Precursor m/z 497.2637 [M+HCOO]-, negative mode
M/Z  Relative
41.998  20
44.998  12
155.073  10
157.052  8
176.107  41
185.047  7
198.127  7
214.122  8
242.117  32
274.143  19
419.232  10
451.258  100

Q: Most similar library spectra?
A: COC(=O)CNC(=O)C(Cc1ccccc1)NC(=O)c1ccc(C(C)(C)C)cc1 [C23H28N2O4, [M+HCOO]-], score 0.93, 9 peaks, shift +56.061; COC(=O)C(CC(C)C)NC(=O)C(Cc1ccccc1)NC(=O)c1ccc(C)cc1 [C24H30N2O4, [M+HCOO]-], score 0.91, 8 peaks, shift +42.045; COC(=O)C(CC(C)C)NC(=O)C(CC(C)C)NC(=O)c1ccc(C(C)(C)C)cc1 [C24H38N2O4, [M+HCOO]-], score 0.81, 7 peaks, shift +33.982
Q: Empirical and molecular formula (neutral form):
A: C27H36N2O4
Q: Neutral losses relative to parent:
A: CH2O2 (formic acid from the adduct) to 451.258
Q: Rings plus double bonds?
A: 11
Q: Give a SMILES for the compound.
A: COC(=O)C(CC(C)C)NC(=O)C(Cc1ccccc1)NC(=O)c1ccc(C(C)(C)C)cc1
Q: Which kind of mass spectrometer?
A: Orbitrap ID-X
Q: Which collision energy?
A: merged NCE 15/20/60
